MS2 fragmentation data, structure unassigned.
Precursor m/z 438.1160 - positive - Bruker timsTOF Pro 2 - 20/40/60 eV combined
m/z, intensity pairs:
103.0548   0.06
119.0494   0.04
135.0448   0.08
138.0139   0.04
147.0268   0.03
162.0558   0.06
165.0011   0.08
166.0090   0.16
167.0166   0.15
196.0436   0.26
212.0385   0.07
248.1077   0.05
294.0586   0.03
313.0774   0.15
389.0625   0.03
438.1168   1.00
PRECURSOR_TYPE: [M+H]+
Q: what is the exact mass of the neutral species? 437.1079
Parent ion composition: C19H24N3O5S2+
Exercise: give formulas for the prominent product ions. 313.0774 C17H15NO3S+, 196.0436 C9H10NO2S+, 167.0166 C8H7O2S+
m/z 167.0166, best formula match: C8H7O2S+
Which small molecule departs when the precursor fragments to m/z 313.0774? C2H9N2O2S
Give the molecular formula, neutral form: C19H23N3O5S2
What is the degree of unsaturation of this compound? 10
Substructures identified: amide; sulfonamide; benzene ring
Identify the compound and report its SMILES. c1ccc(S(=O)(=O)NC)c2c1CN(C(=O)c1cc(S(=O)(=O)NC)ccc1C)CC2
Name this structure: N-methyl-2-[2-methyl-5-(methylsulfamoyl)benzoyl]-1,2,3,4-tetrahydroisoquinoline-5-sulfonamide
